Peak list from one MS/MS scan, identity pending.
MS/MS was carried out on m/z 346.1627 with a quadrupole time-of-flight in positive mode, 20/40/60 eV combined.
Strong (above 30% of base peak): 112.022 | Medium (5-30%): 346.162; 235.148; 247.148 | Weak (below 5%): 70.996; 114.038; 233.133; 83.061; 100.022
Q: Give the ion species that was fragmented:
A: [M+H]+
Q: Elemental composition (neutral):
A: C15H27N3O2S2
Q: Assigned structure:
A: Cc1ncc(CN2CCN(S(=O)(=O)CCC(C)(C)C)CC2)s1
